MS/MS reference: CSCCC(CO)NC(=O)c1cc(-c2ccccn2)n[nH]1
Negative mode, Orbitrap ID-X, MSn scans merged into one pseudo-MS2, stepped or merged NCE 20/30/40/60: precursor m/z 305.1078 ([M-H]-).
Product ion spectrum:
strong (>30%): 305.106 [C14H17N4O2S-] 144.056 [C8H6N3-]
medium (5-30%): 227.093 [C12H11N4O-] 116.050
weak (<5%): 239.093 [C13H11N4O-] 46.995 [CH3S-] 41.998 [CNO-] 40.019 [C2H2N-]
